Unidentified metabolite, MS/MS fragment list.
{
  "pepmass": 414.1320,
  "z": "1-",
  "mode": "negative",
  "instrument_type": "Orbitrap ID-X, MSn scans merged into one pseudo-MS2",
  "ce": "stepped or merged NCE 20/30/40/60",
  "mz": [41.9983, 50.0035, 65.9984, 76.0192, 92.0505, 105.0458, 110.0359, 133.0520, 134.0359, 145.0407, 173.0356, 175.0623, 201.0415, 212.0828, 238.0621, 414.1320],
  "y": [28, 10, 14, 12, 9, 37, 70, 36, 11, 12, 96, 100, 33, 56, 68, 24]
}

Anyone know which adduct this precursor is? [M-H]-. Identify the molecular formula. C21H17N7O3. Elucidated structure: Cc1c(C(=O)Nc2cccc(C(=O)Nc3ccncc3)c2)cnn1-c1ccc(=O)[nH]n1.
